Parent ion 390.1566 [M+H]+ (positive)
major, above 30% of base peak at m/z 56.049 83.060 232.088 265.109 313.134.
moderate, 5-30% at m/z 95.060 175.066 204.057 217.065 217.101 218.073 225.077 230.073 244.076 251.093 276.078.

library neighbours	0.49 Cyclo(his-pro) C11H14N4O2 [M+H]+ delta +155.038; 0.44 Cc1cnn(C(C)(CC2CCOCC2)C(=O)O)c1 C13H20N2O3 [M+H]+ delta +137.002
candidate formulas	C15H33Cl2N3S2 (+0.1 ppm), C18H20FN5O4 (-1.6 ppm), C18H26ClF2N3S (-2.8 ppm), C16H28ClN5S2 (+4.8 ppm); 51 CHNOPSFCl formulas within 5 ppm
formula	C18H20FN5O4
rdbe	11
smiles	c12cc(F)c(N3CC(=NOC)C(CN)C3)nc1n(C1CC1)cc(C(=O)O)c2=O
name	Gemifloxacin
instrument	Orbitrap ID-X
collision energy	NCE 60%
